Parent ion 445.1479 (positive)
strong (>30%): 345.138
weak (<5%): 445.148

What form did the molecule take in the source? [M+H]+. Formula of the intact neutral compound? C20H24N6O2S2. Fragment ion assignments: 345.138 C17H21N4O2S+. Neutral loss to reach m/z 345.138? C3H4N2S. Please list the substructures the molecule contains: amide, thioether, benzene ring, thiazole. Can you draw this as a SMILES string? Cc1cccc(C(=O)NC(c2nnc(SCC(=O)Nc3nccs3)n2C)C(C)C)c1. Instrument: Orbitrap ID-X. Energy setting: NCE 20%.
